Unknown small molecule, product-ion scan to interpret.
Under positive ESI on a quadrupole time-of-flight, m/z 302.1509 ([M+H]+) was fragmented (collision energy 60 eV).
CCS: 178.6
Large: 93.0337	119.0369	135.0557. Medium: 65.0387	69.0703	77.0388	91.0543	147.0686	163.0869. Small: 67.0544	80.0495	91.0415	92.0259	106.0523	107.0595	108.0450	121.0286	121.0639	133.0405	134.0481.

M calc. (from [M+H]+): 302.1509 - 1.0073 = 301.1436 Da
Considering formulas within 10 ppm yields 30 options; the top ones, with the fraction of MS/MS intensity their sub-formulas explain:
C9H19N9OS +1.0 ppm, 99%
C16H19N3O3 +3.3 ppm, 99%
C10H20N7O2P +6.7 ppm, 99%
Result: C16H19N3O3 (+3.3 ppm, RDBE 9). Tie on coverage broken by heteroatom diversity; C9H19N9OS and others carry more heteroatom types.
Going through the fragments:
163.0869 C9H11N2O+, loss of C7H9NO2
135.0557 C7H7N2O+, loss of C9H13NO2
134.0481 C7H6N2O+, loss of C9H14NO2
93.0337 C6H5O+, loss of C10H15N3O2
92.0259 C4H2N3+, loss of C12H18O3
91.0543 C7H7+, loss of C9H13N3O3
77.0388 C6H5+, loss of C10H15N3O3; phenyl
69.0703 C5H9+, loss of C11H11N3O3
65.0387 C5H5+, loss of C11H15N3O3
In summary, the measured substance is CCOc1ccc(-c2nnc(NC(=O)C3CCCC3)o2)cc1, of composition C16H19N3O3.
